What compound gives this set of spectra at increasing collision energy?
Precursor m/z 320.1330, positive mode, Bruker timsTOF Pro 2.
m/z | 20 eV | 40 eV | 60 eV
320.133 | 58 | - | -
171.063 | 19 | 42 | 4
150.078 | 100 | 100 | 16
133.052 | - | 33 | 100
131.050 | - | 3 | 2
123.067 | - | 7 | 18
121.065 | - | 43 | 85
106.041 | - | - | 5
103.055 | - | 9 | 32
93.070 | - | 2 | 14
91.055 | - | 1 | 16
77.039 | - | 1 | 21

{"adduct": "[M+H]+", "fragments": "171.063 C9H9F2O+, 121.065 C8H9O+, 93.070 C7H9+, 77.039 C6H5+", "formula": "C15H15F2N5O", "smiles": "CC(Nc1ncnc2nn(C)cc12)c1ccc(OC(F)F)cc1"}
